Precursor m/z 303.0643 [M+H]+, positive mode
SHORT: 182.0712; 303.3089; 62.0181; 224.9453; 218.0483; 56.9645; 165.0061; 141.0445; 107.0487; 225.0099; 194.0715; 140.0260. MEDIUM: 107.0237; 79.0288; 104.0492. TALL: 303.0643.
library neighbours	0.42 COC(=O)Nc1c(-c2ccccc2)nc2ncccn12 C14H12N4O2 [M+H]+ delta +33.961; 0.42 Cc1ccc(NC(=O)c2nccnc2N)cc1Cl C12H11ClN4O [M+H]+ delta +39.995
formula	C14H11ClN4O2
precursor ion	C14H12ClN4O2+
groups	benzene ring, pyrimidine, aryl chloride
smiles	Cn1c(=O)c2nc(Cl)c(-c3ccccc3)nc2n(C)c1=O
name	6-chloro-1,3-dimethyl-7-phenyl-2,4(1H,3H)-pteridinedione
instrument	Orbitrap ID-X
collision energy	NCE 20/30/60 merged
